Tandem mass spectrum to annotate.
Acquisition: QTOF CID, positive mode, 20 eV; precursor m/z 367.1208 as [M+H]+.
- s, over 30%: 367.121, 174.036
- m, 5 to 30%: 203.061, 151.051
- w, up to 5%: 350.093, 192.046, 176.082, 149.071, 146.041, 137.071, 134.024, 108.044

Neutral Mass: 366.1128
Formula: C19H15FN4O3
Smiles: NC(=O)c1ncoc1C1C2CC1N(C(=O)c1cnc3ccc(F)cc3c1)C2
Name: 5-[2-(6-fluoroquinoline-3-carbonyl)-2-azabicyclo[2.1.1]hexan-5-yl]-1,3-oxazole-4-carboxamide
